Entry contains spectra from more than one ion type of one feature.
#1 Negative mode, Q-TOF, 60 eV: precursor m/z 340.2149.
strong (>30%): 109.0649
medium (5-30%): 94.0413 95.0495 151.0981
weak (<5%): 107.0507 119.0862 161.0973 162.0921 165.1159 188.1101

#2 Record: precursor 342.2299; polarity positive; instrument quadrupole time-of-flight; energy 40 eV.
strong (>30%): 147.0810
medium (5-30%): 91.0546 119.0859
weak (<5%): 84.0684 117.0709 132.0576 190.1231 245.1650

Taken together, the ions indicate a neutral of 341.2222 from 340.2149 as [M-H]-, 341.2226 from 342.2299 as [M+H]+.
{"formula": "C19H27N5O", "fragments": "from the [M-H]- precursor, 162.0921 C10H12NO-, 151.0981 C7H11N4-, 119.0862 C9H11-, 107.0507 C7H7O-, 94.0413 C4H4N3-", "smiles": "C(c1n[nH]c(CC)n1)N1CCN(C(=O)c2ccc(C(C)C)cc2)CC1"}
